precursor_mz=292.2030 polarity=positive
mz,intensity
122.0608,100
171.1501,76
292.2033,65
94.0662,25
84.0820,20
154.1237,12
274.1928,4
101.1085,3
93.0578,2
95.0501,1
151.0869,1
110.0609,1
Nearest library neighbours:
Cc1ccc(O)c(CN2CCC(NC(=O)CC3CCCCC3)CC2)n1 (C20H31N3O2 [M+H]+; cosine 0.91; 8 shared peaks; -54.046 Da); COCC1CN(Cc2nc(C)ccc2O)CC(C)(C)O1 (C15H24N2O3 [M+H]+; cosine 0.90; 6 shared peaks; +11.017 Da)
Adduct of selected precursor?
[M+H]+
What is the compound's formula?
C16H25N3O2
For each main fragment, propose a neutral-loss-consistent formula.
171.1501 C9H19N2O+; 122.0608 C7H8NO+; 94.0662 C6H8N+
Which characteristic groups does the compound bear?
amide; secondary amine; pyridine; piperidine
Connectivity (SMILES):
Cc1ccc(O)c(CNC2CCN(C(=O)C(C)C)CC2)n1
Name:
1-(4-{[(3-hydroxy-6-methylpyridin-2-yl)methyl]amino}piperidin-1-yl)-2-methylpropan-1-one
Instrument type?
Bruker timsTOF Pro 2
Energy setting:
20/40/60 eV combined
